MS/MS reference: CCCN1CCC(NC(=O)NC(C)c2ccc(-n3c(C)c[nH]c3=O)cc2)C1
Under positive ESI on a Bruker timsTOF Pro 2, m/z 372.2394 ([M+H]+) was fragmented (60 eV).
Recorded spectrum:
tall (> 30 %): 70.0658 105.0703 112.1124 117.0650 130.0654 132.0810 160.0759 173.1075 201.1025 | medium (5–30 %): 103.0546 143.0731 158.0894
CCS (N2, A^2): 186.8
